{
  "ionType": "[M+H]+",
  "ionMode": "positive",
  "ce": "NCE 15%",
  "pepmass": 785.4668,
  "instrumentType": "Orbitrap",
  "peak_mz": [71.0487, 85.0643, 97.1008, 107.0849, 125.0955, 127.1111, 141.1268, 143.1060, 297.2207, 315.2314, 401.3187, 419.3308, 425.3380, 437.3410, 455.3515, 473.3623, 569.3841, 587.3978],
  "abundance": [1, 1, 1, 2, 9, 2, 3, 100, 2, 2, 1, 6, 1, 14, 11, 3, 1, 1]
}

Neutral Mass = 784.4609
Formula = C41H68O14
Precursor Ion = C41H69O14+
Smiles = CC(C)(O)C1CCC(C)(C2C(O)CC3(C)C4CC(OC5OC(CO)C(O)C(O)C5O)C5C(C)(C)C(OC6OCC(O)C(O)C6O)CCC56CC46CCC23C)O1
Name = Astragaloside IV
Reported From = Astragalus mongholicus, Astragalus membranaceus, Astragalus pterocephalus and others
